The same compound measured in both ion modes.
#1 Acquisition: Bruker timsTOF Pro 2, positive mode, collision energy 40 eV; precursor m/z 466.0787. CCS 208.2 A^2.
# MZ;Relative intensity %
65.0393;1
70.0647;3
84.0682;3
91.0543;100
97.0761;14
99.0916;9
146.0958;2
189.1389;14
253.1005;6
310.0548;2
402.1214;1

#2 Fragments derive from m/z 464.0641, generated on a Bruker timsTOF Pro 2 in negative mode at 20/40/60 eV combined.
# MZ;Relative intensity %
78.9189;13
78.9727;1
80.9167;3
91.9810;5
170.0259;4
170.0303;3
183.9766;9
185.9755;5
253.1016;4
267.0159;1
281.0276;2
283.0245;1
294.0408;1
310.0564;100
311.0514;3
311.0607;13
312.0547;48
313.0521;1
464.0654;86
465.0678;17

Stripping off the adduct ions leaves 465.0714 from 466.0787 as [M+H]+, 465.0714 from 464.0641 as [M-H]-.
FORMULA	C20H24BrN3O3S
FRAGMENTS	from the [M+H]+ precursor, 253.1005 C12H17N2O2S+, 189.1389 C12H17N2+, 99.0916 C5H11N2+, 97.0761 C5H9N2+, 91.0543 C7H7+
SMILES	Cc1cc(Br)ccc1NC(=O)CN1CCN(S(=O)(=O)Cc2ccccc2)CC1
